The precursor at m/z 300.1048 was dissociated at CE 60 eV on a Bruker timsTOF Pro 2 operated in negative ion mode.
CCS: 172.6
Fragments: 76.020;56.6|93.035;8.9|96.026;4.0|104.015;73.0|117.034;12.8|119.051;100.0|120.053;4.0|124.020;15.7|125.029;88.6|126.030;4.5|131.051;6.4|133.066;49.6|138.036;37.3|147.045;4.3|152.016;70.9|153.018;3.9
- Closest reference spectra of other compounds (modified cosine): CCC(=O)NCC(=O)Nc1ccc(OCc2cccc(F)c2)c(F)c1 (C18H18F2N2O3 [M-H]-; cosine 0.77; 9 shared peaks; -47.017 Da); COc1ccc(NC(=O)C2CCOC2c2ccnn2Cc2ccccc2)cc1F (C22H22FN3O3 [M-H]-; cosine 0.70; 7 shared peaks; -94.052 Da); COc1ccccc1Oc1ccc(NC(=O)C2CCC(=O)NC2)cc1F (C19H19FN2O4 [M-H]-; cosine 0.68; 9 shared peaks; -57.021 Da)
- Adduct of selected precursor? [M-H]-
- What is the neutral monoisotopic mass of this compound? 301.1114
- Possible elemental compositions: C17H16FNO3 (+2.2 ppm), C15H18F3NS (+2.9 ppm), C13H15N7S (+3.7 ppm), C12H19N3O4S (+8.1 ppm); 39 CHNOPSFCl formulas within 10 ppm
- Proposed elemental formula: C17H16FNO3
- Main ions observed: 152.016 C7H3FNO2-; 138.036 C7H5FNO-; 133.066 C9H9O-; 125.029 C6H4FNO-; 124.020 C6H3FNO-; 119.051 C8H7O-; 117.034 C8H5O-; 93.035 C6H5O-
- Present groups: amide; methoxy; benzene ring; aryl fluoride
- Which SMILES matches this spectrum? COc1ccc(NC(=O)C2COc3ccccc3C2)cc1F
